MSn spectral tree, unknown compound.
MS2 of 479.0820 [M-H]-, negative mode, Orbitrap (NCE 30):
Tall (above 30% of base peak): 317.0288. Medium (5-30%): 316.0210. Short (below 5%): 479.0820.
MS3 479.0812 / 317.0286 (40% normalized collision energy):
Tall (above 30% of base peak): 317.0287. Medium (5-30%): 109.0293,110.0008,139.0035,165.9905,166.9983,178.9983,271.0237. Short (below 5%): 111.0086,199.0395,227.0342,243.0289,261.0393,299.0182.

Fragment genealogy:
C21H19O13-, minus C6H10O5 gives C15H9O8-
Neutral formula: C21H20O13. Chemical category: Flavonoids / Flavonoid glycosides. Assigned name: Quercetagitrin. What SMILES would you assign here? O=c1c(O)c(-c2ccc(O)c(O)c2)oc2cc(OC3OC(CO)C(O)C(O)C3O)c(O)c(O)c12.
